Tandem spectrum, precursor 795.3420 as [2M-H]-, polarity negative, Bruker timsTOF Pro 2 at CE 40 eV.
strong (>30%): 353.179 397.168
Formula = C21H23FN4O3
Fragments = 397.168 C21H22FN4O3-; 353.179 C20H22FN4O-
Smiles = O=C(O)c1ccc(C(=O)NC2(CN3CCN(c4ccc(F)cc4)CC3)CC2)nc1
